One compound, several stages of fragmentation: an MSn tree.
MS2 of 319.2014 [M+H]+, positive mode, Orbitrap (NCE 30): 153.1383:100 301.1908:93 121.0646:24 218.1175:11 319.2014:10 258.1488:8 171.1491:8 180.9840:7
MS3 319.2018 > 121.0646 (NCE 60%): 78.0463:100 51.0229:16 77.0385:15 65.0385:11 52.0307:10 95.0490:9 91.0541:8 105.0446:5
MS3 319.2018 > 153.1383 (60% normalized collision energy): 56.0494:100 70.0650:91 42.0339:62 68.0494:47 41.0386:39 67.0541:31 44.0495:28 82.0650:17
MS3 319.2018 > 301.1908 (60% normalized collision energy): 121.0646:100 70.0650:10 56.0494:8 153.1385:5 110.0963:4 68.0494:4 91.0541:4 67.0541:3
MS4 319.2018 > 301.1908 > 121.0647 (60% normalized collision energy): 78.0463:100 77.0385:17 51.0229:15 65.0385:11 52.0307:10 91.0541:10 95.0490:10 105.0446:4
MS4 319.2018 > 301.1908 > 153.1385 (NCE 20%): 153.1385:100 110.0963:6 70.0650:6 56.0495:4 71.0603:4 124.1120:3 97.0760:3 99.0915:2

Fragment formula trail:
C18H27N2O3+ -(C10H18N2O2)-> C8H9O+
C18H27N2O3+ -(C9H10O3)-> C9H17N2+
C18H27N2O3+ -(H2O)-> C18H25N2O2+ -(C10H16N2O)-> C8H9O+
C18H27N2O3+ -(H2O)-> C18H25N2O2+ -(C9H8O2)-> C9H17N2+
- Molecular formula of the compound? C18H26N2O3
- Molecular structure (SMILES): COc1ccc(CC(=O)N2CCN(CC(O)C3CC3)CC2)cc1
